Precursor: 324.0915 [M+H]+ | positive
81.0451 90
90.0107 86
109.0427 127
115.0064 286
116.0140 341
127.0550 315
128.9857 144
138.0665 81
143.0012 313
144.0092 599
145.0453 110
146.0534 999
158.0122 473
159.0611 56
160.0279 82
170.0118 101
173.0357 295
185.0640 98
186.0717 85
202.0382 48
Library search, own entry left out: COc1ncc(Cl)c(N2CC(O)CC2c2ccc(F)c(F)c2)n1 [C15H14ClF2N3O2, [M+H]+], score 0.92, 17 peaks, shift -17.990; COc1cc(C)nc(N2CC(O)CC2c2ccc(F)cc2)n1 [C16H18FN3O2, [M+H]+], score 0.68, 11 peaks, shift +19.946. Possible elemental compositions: C15H15ClFN3O2 (+1.7 ppm), C18H14ClN3O (+5.2 ppm), C13H14ClF4N3 (+9.2 ppm), C10H13ClF3N7 (-9.5 ppm); 64 CHNOPSFCl formulas within 10 ppm. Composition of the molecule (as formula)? C15H15ClFN3O2. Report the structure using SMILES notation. COc1ncc(Cl)c(N2CC(O)CC2c2cccc(F)c2)n1. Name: 1-(5-chloro-2-methoxypyrimidin-4-yl)-5-(3-fluorophenyl)pyrrolidin-3-ol. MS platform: Bruker timsTOF Pro 2. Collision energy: 60 eV. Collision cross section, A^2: 167.8.
